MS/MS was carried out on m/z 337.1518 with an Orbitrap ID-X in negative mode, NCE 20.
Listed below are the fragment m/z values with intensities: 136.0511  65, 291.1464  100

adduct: [M+HCOO]-
formula: C14H20N4O3
fragments: 291.1464 C14H19N4O3-; 136.0511 C6H6N3O-
smiles: CC1(C)CC(NC(=O)Nc2ccc(C(N)=O)nc2)CCO1
